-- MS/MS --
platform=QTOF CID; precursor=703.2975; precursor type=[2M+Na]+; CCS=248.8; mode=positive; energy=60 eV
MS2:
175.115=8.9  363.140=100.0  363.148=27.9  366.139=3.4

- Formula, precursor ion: C36H40N8NaO6+
- What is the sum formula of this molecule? C18H20N4O3
- Groups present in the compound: methoxy; benzene ring
- Which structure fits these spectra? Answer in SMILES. COc1ccc(C2(c3nc(Cc4noc(C)n4)no3)CCCC2)cc1
